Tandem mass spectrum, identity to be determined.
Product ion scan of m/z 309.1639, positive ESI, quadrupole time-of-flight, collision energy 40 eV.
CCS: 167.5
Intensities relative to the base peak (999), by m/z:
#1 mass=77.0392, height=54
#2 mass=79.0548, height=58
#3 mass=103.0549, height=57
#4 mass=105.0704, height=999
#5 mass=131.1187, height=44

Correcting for [M+H]+, the parent compound comes out at 309.1639 - 1.0073 = 308.1566 Da.
A 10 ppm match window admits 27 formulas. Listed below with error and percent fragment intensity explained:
C11H19F3N6O -2.0 ppm, 100%
C16H24N2O2S +2.5 ppm, 100%
C13H20N6O3 -9.9 ppm, 100%
Candidates C16H24N2O2S and C13H20N6O3 explain the spectrum equally; C16H24N2O2S is correct (+2.5 ppm, RDBE 6).
Peak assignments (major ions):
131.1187 C6H15N2O+, loss of C10H10OS
105.0704 C8H9+, loss of C8H16N2O2S
103.0549 C8H7+, loss of C8H18N2O2S
79.0548 C6H7+, loss of C10H18N2O2S
77.0392 C6H5+, loss of C10H20N2O2S; phenyl
Solution: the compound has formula C16H24N2O2S and SMILES Cc1ccc(CSCC(=O)N2CCN(CCO)CC2)cc1.
